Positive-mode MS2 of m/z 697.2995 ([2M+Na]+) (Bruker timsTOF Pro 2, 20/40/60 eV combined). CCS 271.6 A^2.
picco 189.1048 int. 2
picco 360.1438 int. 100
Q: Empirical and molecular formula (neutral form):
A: C18H19N5O2
Q: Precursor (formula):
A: C36H38N10NaO4+
Q: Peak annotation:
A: 360.1438 C18H19N5NaO2+
